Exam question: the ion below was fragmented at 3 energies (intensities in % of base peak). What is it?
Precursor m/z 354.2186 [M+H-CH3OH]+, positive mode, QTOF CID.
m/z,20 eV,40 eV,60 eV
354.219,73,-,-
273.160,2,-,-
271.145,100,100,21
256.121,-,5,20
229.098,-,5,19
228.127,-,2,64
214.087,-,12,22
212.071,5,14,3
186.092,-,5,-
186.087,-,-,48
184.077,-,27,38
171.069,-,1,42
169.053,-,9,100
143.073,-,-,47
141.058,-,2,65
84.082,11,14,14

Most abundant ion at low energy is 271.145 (C16H19N2O2+); at high energy it is 169.053 (C11H7NO+).
Which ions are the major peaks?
271.145 C16H19N2O2+; 256.121 C15H16N2O2+; 229.098 C13H13N2O2+; 228.127 C14H16N2O+; 214.087 C13H12NO2+; 212.071 C13H10NO2+; 184.077 C12H10NO+; 171.069 C11H9NO+
Formula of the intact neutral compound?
C22H31N3O3
Suggested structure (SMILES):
N1(C(=O)C2CCCN(C(=O)Cc3ccccc3)C2)CCC(CC(=O)NC)CC1
Any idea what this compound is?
N-methyl-2-{1-[1-(2-phenylacetyl)piperidine-3-carbonyl]piperidin-4-yl}acetamide
